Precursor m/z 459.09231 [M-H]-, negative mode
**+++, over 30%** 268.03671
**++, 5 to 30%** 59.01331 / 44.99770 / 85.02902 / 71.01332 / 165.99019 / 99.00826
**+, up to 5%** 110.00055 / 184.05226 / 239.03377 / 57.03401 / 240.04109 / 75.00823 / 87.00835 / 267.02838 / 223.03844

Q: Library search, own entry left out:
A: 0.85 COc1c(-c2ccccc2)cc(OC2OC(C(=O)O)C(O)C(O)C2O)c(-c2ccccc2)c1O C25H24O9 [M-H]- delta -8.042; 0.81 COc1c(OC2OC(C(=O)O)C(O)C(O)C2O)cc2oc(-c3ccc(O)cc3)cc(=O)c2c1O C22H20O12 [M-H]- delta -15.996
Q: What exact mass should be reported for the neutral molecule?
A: 460.1006
Q: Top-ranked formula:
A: C22H20O11
Q: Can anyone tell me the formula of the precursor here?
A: C22H19O11-
Q: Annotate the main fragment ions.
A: 268.03671 C15H8O5-; 85.02902 C4H5O2-; 71.01332 C3H3O2-; 59.01331 C2H3O2-; 44.99770 CHO2-
Q: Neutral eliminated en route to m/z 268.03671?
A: C7H11O6
Q: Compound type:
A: Phenylpropanoids and polyketides > Flavonoids > Flavonoid glycosides
Q: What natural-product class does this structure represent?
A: Shikimates and Phenylpropanoids / Flavonoids / Flavones
Q: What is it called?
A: oroxylin A glucuronide
Q: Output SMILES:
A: COc1c(OC2OC(C(=O)O)C(O)C(O)C2O)cc2oc(-c3ccccc3)cc(=O)c2c1O
Q: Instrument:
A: Orbitrap ID-X
Q: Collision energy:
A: 60% (normalized)
